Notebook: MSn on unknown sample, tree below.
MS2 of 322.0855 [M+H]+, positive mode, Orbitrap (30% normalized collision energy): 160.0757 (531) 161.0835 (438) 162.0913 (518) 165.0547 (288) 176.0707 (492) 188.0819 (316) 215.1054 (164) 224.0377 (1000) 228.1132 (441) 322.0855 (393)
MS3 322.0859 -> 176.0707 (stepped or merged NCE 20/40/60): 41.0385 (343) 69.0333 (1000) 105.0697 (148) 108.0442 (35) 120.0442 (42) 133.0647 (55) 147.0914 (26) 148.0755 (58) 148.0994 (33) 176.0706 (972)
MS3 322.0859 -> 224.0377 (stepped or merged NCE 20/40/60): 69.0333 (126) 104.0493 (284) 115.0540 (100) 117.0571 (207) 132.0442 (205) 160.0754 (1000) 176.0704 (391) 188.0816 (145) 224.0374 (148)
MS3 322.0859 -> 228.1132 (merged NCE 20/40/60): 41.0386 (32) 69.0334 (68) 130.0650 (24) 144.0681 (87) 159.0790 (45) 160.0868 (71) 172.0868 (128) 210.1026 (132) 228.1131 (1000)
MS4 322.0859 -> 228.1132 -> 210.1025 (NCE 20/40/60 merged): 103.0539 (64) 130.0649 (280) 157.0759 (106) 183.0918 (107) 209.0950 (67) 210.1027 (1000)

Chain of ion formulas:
C14H16N3O4S+ -(C4H6N2O)-> C10H10NO3S+
{"formula": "C14H15N3O4S", "smiles": "Cc1cc(NS(=O)(=O)c2ccc(N3CCCC3=O)cc2)no1"}
